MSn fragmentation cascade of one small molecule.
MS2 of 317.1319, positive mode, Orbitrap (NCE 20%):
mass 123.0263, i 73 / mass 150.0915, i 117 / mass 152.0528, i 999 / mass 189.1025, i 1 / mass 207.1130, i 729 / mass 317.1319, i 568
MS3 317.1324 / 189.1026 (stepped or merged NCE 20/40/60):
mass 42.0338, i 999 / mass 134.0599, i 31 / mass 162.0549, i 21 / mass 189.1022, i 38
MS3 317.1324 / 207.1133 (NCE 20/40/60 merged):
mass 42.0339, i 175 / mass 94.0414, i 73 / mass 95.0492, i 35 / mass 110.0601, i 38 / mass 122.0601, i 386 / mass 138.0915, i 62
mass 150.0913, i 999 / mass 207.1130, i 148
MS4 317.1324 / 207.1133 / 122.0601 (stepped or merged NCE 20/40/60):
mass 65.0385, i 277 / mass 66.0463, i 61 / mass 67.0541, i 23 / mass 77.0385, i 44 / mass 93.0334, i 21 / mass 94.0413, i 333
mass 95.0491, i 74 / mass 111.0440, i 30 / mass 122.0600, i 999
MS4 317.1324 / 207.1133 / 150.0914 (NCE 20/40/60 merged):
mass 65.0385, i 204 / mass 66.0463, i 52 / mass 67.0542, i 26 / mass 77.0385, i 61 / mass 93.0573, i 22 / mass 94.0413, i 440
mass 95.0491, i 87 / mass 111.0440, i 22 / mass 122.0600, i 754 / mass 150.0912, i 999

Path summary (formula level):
C17H21N2O2S+, minus C6H8OS gives C11H13N2O+
C17H21N2O2S+, minus C6H6S gives C11H15N2O2+, minus C4H7NO gives C7H8NO+
C17H21N2O2S+, minus C6H6S gives C11H15N2O2+, minus C2H3NO gives C9H12NO+
ADDUCT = [M+H]+
FORMULA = C17H20N2O2S
SMILES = CCOc1ccc(NC(=O)CN2CCc3sccc3C2)cc1
